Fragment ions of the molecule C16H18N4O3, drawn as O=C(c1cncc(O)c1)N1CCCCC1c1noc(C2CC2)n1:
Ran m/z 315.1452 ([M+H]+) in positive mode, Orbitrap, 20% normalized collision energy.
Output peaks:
(122.024 40%) [C6H4NO2+]; (205.097 100%) [C11H13N2O2+]; (247.119 8%) [C12H15N4O2+]; (315.146 16%) [C16H19N4O3+]
